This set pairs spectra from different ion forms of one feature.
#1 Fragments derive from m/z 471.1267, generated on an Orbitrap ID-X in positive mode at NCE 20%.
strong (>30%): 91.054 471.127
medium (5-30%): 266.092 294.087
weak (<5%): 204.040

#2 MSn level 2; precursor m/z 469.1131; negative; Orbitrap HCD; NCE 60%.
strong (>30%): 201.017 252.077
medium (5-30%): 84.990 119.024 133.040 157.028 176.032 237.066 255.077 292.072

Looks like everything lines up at 470.1194 from 471.1267 as [M+H]+, 470.1204 from 469.1131 as [M-H]- neutral.
formula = C23H17F3N4O4
fragments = from the [M+H]+ precursor, 294.087 C16H12N3O3+; 266.092 C15H12N3O2+; 204.040 C9H6N3O3+; 91.054 C7H7+
smiles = O=C(Cn1c(=O)n(Cc2ccccc2)c(=O)c2ncccc21)Nc1ccc(OC(F)(F)F)cc1
